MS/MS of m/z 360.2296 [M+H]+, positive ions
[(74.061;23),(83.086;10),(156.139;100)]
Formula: C20H29N3O3
Groups: alcohol, tertiary amine, benzene ring
Smiles: Cc1cc(C)cc(OCc2noc(CN(CCO)C3CCCCC3)n2)c1
Instrument: Bruker timsTOF Pro 2
Collision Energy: 40 eV
Ccs: 185.9
